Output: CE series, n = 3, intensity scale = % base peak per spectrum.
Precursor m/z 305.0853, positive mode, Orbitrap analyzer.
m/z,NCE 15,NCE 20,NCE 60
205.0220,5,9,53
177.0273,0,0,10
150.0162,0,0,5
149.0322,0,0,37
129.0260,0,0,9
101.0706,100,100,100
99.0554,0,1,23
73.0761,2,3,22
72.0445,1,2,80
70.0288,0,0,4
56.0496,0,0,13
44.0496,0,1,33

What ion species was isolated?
[M+H]+
For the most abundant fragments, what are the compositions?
205.0220 C7H4F3N2O2+; 149.0322 C5H4F3N2+; 101.0706 C4H9N2O+; 99.0554 C4H7N2O+; 73.0761 C3H9N2+; 72.0445 C3H6NO+; 56.0496 C3H6N+; 44.0496 C2H6N+
What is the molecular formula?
C11H11F3N4O3
Elucidated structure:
O=C1CN(C(=O)Nc2cc(C(F)(F)F)c[nH]c2=O)CCN1
